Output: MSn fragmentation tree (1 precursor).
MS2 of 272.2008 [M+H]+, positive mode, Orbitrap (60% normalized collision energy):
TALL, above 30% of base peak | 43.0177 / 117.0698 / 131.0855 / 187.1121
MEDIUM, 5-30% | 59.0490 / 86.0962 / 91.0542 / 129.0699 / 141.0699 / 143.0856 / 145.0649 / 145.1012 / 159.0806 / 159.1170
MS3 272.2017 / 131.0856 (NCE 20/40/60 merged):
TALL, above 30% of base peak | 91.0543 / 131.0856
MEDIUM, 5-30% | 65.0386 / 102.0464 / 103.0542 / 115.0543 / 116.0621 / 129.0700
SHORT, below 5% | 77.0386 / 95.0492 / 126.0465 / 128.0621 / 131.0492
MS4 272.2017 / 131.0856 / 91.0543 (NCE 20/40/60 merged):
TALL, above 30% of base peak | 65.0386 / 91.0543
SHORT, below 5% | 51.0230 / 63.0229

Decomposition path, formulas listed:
C18H26NO+, minus C8H15NO gives C10H11+, minus C3H4 gives C7H7+
formula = C18H25NO
class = Benzenoids / Tetralins
smiles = CC1(CCN2CCCCC2)C(=O)CCc2ccccc21
name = Nepinalone
